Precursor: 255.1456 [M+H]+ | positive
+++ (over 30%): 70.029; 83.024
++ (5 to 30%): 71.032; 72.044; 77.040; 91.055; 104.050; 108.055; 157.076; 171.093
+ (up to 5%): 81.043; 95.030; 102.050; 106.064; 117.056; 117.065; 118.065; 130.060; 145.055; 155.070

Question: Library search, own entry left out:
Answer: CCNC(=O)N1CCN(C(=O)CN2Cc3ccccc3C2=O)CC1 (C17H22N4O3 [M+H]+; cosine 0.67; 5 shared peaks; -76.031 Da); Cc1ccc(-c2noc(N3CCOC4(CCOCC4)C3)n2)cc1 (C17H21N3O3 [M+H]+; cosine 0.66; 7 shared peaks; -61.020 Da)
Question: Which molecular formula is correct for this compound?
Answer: C11H18N4O3
Question: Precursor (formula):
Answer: C11H19N4O3+
Question: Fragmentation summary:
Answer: 117.065 C4H9N2O2+, 106.064 C7H8N+, 83.024 C3H3N2O+, 72.044 C3H6NO+, 70.029 C3H4NO+
Question: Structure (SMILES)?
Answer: C1COC(CC)CN1C(=O)NCc1nc(C)no1
Question: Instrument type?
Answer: Bruker timsTOF Pro 2
Question: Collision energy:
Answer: 60 eV
Question: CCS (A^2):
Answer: 159.7
